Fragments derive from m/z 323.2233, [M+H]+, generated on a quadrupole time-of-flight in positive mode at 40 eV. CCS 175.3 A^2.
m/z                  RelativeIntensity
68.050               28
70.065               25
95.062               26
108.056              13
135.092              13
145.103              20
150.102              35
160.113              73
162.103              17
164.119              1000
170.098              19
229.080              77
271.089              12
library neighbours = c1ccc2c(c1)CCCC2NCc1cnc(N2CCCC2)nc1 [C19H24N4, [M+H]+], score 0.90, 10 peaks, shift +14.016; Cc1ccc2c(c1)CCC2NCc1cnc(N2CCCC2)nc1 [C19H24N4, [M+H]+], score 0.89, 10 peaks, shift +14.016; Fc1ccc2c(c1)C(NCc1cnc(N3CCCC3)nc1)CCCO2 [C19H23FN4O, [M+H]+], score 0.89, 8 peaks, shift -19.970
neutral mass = 322.2157
candidate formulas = C20H26N4 (+0.9 ppm), C10H24F2N10 (+2.1 ppm), C14H31ClN4O2 (+7.7 ppm), C20H31FS (+9.2 ppm), C12H27FN6O3 (+9.8 ppm); 18 CHNOPSFCl formulas within 10 ppm
formula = C20H26N4
fragments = 164.119 C9H14N3+; 160.113 C11H14N+; 150.102 C8H12N3+
smiles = c1ccc2c(c1)CCCCC2NCc1cnc(N2CCCC2)nc1
